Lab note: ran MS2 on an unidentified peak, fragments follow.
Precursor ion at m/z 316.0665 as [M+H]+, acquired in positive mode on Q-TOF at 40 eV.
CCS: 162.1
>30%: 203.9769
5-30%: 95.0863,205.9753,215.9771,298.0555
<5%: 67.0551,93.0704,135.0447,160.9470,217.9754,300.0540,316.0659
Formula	C12H18BrN3O2
Groups	alcohol, aniline nitrogen, aryl bromide
Smiles	Cn1ncc(NCC2(O)CCCCC2)c(Br)c1=O
Name	4-bromo-5-{[(1-hydroxycyclohexyl)methyl]amino}-2-methyl-2,3-dihydropyridazin-3-one
